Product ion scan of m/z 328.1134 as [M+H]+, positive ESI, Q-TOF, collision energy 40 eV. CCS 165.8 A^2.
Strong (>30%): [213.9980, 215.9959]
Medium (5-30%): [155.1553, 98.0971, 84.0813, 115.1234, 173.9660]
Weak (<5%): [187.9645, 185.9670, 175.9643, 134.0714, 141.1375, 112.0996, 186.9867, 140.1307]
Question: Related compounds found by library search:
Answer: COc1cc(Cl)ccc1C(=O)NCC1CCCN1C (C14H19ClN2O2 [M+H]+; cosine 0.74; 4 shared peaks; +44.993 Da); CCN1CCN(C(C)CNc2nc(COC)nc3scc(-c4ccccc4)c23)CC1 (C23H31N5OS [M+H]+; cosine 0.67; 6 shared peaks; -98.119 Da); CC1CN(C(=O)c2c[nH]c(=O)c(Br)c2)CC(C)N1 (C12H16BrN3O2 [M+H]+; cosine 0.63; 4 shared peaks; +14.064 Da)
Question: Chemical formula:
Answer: C13H22BrN5
Question: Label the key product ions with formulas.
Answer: 213.9980 C7H9BrN3+; 185.9670 C5H5BrN3+; 173.9660 C4H5BrN3+; 155.1553 C9H19N2+; 115.1234 C6H15N2+; 98.0971 C6H12N+; 84.0813 C5H10N+
Question: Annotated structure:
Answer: CCN1CCN(C(C)CNc2ncncc2Br)CC1
